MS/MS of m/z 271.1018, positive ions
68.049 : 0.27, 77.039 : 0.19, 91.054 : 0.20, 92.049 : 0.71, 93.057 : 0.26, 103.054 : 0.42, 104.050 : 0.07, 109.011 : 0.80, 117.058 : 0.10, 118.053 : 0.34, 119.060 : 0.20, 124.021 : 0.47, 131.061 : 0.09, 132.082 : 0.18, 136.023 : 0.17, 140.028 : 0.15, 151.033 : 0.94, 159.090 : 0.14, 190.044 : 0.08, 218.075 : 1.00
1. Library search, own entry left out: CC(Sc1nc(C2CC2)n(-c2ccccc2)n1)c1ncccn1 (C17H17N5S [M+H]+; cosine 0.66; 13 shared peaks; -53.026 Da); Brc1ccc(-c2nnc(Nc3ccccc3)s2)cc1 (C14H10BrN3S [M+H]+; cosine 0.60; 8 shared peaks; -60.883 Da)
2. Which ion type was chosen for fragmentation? [M+H]+
3. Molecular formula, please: C14H14N4S
4. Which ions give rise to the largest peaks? 218.075 C11H12N3S+; 151.033 C7H7N2S+; 77.039 C6H5+
5. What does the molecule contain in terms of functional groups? nitrile, thioether, benzene ring
6. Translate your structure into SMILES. N#CCCSc1nc(C2CC2)n(-c2ccccc2)n1
7. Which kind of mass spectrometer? Bruker timsTOF Pro 2
8. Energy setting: 40 eV
9. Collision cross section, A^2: 159.5
